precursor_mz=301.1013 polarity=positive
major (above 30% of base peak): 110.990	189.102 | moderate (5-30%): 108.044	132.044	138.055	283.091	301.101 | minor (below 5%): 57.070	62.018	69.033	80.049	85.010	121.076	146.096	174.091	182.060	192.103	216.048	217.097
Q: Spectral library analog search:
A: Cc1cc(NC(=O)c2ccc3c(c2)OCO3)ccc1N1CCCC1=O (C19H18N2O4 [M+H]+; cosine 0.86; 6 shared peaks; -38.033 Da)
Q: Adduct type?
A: [M+H]+
Q: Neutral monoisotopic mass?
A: 300.0932
Q: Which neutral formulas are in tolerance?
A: C8H18ClFN6OS (+1.6 ppm), C16H16N2O2S (+2.6 ppm), C13H14F6O (-2.9 ppm), C13H20ClF3S (+4.6 ppm); 23 CHNOPSFCl formulas within 5 ppm
Q: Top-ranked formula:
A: C16H16N2O2S
Q: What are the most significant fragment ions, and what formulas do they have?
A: 283.091 C16H15N2OS+, 217.097 C12H13N2O2+, 216.048 C12H10NOS+, 189.102 C11H13N2O+, 174.091 C11H12NO+, 132.044 C8H6NO+, 110.990 C5H3OS+, 57.070 C4H9+
Q: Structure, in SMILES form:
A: O=C(Nc1ccc(N2CCCC2=O)c(C)c1)c1ccsc1
Q: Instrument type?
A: Orbitrap ID-X
Q: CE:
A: NCE 45
